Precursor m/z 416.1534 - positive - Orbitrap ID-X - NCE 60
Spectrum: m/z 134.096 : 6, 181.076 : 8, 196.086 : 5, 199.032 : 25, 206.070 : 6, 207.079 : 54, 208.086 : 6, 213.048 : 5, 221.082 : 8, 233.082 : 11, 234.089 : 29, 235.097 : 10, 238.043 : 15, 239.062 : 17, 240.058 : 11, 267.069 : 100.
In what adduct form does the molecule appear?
[M+H]+
Possible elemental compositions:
C22H23ClFN3O2 (-0.4 ppm), C23H21N5OS (-1.3 ppm), C17H32Cl2NO4P (+3.7 ppm); 75 CHNOPSFCl formulas within 5 ppm
Which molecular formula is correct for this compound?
C23H21N5OS
Which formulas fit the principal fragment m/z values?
267.069 C14H11N4S+, 238.043 C13H8N3S+, 199.032 C11H7N2S+
Neutral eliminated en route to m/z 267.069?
C9H11NO
Translate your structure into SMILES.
Cc1ccc(NC(=O)CSc2ccc(-c3ccc(-n4cccn4)cc3)nn2)c(C)c1
